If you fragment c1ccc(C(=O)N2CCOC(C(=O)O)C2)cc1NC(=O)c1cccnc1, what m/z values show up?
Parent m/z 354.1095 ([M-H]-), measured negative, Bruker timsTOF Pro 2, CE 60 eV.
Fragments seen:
266.0999;2.4%
266.0953;5.9% <C15H12N3O2->
236.0836;14.0% <C14H10N3O->
222.0683;100.0% <C13H8N3O->
204.0547;2.4%
198.0691;2.5%
196.0664;7.2% <C12H8N2O->
196.0636;7.3%
195.0572;3.4% <C12H7N2O->
187.0468;2.8%
172.0258;2.3%
157.0423;7.4% <C9H5N2O->
144.0447;2.3%
118.0299;3.6% <C7H4NO->
78.0352;62.0% <C5H4N->
CCS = 179.7
